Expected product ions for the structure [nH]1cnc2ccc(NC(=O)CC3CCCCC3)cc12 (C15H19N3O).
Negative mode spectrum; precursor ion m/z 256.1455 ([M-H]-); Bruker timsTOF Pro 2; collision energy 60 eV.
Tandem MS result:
104.0382 6
116.0379 8
117.0450 7
131.0488 100
158.0343 3
